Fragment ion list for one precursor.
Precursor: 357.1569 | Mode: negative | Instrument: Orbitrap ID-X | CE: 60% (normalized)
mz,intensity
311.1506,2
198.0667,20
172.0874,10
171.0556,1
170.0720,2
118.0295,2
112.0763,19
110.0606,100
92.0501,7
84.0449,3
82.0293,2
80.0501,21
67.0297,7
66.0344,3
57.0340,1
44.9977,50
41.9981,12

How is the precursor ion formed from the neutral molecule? [M+HCOO]-. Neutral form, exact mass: 312.1586. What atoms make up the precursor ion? C18H21N4O4-. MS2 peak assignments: 198.0667 C11H8N3O-, 112.0763 C6H10NO-, 110.0606 C6H8NO-, 80.0501 C5H6N-, 41.9981 CNO-. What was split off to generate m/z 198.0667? C7H13NO3. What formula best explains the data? C17H20N4O2. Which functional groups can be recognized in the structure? urea; benzene ring; morpholine; pyrrolidine; pyrazole. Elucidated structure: O=C(Nc1cccc(Cn2cccn2)c1)N1C2CCC1COC2.
